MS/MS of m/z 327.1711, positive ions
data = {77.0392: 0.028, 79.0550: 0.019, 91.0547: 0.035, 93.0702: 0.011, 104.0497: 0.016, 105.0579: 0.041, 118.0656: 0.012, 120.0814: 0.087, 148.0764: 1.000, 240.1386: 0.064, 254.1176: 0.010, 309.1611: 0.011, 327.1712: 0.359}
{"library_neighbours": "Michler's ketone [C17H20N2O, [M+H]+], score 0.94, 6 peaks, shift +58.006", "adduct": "[M+H]+", "formula": "C19H22N2O3", "diagnostic_ions": "91.0547 = benzyl/tropylium, 77.0392 = phenyl", "smiles": "CN(C)c1ccc(C(=O)N2CCOC(c3cccc(O)c3)C2)cc1", "instrument": "Bruker timsTOF Pro 2", "collision_energy": "20/40/60 eV combined", "ccs": "182.2"}
